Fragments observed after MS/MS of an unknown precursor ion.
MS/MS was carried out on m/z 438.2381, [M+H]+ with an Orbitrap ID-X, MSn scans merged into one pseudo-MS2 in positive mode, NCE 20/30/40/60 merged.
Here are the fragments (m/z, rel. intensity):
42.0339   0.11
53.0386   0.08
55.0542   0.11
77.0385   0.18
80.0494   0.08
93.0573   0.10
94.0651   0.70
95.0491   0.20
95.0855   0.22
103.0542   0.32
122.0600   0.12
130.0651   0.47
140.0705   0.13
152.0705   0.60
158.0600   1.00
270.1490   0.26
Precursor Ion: C25H32N3O4+
Diagnostic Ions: 130.0651 = indolylmethyl (quinolinium), 77.0385 = phenyl
Formula: C25H31N3O4
Groups: amide, methoxy, benzene ring, pyridine, indole
Smiles: COc1cc(C)[nH]c(=O)c1CNC(=O)c1c(C)n(C(C)C2CCOCC2)c2ccccc12
